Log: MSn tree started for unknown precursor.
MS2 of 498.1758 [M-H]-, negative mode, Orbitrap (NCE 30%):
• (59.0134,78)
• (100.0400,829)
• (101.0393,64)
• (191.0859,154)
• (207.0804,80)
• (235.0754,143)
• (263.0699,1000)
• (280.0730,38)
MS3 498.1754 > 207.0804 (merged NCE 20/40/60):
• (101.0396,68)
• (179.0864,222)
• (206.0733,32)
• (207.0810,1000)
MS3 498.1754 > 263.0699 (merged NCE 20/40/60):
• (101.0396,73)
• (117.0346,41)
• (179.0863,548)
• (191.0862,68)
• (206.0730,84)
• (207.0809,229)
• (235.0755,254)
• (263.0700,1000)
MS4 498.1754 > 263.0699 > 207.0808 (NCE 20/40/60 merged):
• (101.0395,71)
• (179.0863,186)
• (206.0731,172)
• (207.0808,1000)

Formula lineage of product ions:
C26H28NO9- -(C11H17NO8)-> C15H11O-
C26H28NO9- -(C9H17NO6)-> C17H11O3- -(C2O2)-> C15H11O-
- Formula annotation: C26H29NO9
- Structural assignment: COCC1OC(OC2OC(=O)C(C(O)c3ccccc3)=C2c2ccccc2)C(NC(C)=O)C(O)C1O
